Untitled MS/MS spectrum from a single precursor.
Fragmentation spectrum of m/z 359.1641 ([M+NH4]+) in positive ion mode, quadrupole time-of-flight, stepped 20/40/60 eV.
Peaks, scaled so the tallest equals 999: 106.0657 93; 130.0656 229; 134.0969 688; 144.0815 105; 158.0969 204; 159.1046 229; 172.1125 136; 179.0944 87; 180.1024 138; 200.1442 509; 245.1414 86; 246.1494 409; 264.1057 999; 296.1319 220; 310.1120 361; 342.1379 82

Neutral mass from [M+NH4]+: 359.1641 - 18.0338 = 341.1303 Da.
Elemental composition C16H23NO5S (+1.7 ppm, RDBE 6), picked from 53 formulas within 10 ppm.
How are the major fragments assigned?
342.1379 C16H24NO5S+, loss of ammonia from the adduct (H3N)
310.1120 C15H20NO4S+, loss of CH7NO
296.1319 C15H22NO3S+, loss of CH5NO2
264.1057 C14H18NO2S+, loss of C2H9NO3
180.1024 C10H14NO2+, loss of C6H13NO3S
179.0944 C10H13NO2+, loss of C6H14NO3S
144.0815 C10H10N+, loss of C6H17NO5S
134.0969 C9H12N+, loss of C7H15NO5S
130.0656 C9H8N+, loss of C7H19NO5S
Structural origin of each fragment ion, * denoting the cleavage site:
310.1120 *C1(CS(=O)(=O)Nc2ccc(C(C)(C)C(=O)O)cc2)CCC1
296.1319 *C(C)(C)c1ccc(NS(=O)(=O)CC2(OC)CCC2)cc1
264.1057 *C1(CS(=O)(=O)Nc2ccc(C(*)(C)C)cc2)CCC1
180.1024 *Nc1ccc(C(C)(C)C(=O)O)cc1
We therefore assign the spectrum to C(C1(OC)CCC1)S(=O)(=O)Nc1ccc(C(C)(C)C(=O)O)cc1, a compound of formula C16H23NO5S.
